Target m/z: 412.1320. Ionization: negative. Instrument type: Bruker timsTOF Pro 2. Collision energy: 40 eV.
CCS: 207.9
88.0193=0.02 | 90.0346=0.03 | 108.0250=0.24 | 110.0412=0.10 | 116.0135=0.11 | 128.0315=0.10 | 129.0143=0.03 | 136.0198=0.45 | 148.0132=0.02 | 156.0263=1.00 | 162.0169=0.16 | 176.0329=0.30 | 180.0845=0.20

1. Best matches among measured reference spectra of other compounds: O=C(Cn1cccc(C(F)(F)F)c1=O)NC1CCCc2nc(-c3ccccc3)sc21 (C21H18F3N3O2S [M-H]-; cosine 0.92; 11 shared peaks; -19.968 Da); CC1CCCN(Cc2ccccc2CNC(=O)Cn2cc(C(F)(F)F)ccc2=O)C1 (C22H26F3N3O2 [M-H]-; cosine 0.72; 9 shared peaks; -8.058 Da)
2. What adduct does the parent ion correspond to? [M-H]-
3. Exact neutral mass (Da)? 413.1385
4. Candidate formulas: C21H26ClF2NOS (+0.3 ppm), C19H22F3N3O2S (+1.9 ppm), C11H18F3N9O5 (+2.4 ppm), C16H21ClFN7O3 (+3.5 ppm), C21H21ClFN5O (-6.3 ppm); 168 CHNOPSFCl formulas within 10 ppm
5. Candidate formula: C19H22F3N3O2S
6. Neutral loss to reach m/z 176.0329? C12H16N2OS
7. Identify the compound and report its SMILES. c1cc(C(F)(F)F)c(=O)n(CC(=O)NCCc2nc(C3CCCCC3)cs2)c1
